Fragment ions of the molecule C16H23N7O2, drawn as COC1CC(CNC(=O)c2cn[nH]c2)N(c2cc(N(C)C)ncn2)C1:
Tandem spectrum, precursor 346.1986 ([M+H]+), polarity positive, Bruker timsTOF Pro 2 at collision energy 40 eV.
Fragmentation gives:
82.0656 5 C5H8N+
95.0244 11 C4H3N2O+
139.0983 12 C6H11N4+
151.0989 7 C7H11N4+
163.0987 16 C8H11N4+
179.0933 6 C8H11N4O+
194.1172 6
195.1249 10 C9H15N4O+
203.1301 69 C11H15N4+
220.1568 7 C11H18N5+
235.1559 100 C12H19N4O+
252.1830 13 C12H22N5O+
314.1735 7 C15H20N7O+
346.2000 14 C16H24N7O2+
CCS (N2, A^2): 186.2
